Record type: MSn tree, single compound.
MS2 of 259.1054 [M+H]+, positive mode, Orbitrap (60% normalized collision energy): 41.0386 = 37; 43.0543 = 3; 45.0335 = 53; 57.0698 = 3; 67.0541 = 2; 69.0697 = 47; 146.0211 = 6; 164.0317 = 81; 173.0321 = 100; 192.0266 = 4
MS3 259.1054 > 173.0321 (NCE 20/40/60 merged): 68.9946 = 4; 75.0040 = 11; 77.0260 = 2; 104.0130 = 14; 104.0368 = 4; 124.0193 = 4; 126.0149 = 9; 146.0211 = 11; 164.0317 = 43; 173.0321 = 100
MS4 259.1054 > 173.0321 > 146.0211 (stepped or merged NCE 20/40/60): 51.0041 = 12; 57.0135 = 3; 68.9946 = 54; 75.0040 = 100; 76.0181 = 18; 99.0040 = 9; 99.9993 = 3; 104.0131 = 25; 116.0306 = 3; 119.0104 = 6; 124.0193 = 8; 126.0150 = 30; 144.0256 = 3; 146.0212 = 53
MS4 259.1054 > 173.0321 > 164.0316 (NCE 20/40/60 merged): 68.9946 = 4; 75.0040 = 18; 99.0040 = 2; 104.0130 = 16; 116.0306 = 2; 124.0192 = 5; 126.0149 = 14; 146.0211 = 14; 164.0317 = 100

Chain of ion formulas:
C12H14F3N2O+ -(C5H10O)-> C7H4F3N2+ -(CHN)-> C6H3F3N+
Formula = C12H13F3N2O
Smiles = CC(C)C1COC(c2ccc(C(F)(F)F)cn2)=N1
